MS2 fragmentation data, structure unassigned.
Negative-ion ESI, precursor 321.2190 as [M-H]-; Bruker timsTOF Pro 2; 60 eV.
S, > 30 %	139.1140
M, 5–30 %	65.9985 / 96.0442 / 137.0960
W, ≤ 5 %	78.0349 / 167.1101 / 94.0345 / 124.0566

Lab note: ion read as [M-H]-, so M = 321.2190 + 1.0073 = 322.2263 Da.
Candidates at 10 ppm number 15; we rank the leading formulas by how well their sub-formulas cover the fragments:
C18H30N2O3 +2.0 ppm, 97%
C11H30N8OS -0.2 ppm, 87%
C13H28F2N6O -9.3 ppm, 86%
C16H29F3N2O +9.6 ppm, 86%
Top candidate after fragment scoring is C18H30N2O3 at +2.0 ppm with RDBE 5.
Identify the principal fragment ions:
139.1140 C9H15O-, loss of C9H14N2O2
137.0960 C9H13O-, loss of C9H16N2O2
96.0442 C5H6NO-, loss of C13H23NO2
78.0349 C5H4N-, loss of C13H25NO3
65.9985 C3NO-, loss of C15H29NO2
Substructures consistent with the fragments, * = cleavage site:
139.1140 *C(O)C1CCCCCCC1
96.0442 *c1c(C)noc1C
Top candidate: 2-cyclooctyl-N-[2-(3,5-dimethyl-1,2-oxazol-4-yl)propan-2-yl]-2-hydroxyacetamide, C18H30N2O3, SMILES Cc1noc(C)c1C(C)(C)NC(=O)C(O)C1CCCCCCC1
